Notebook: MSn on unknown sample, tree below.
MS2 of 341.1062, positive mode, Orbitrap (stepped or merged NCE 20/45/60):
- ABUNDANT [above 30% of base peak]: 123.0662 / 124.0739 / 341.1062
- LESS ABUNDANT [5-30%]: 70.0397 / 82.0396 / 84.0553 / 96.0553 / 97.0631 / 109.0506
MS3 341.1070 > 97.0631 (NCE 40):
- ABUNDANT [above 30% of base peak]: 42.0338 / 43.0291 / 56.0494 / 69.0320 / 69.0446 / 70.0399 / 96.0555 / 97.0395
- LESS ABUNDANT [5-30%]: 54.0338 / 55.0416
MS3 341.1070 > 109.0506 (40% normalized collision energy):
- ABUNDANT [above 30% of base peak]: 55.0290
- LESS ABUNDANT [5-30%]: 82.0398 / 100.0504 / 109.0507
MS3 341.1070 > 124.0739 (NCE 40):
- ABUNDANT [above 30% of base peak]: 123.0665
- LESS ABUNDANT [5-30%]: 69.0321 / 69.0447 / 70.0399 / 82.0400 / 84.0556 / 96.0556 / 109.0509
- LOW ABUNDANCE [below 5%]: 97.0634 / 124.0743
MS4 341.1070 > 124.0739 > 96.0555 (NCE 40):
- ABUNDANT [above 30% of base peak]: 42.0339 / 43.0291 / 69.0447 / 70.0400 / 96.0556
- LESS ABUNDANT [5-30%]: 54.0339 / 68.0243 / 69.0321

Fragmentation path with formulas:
C17H17N4O2S+ -(C13H10NO2S)-> C4H7N3+
C17H17N4O2S+ -(C13H12O2S)-> C4H5N4+
C17H17N4O2S+ -(C12H9O2S)-> C5H8N4+ -(CH2N)-> C4H6N3+
1. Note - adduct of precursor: [M+H]+
2. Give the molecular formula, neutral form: C17H16N4O2S
3. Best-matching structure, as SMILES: O=S(=O)(c1cccc(-c2ccccc2)c1)N1CCCn2ncnc21
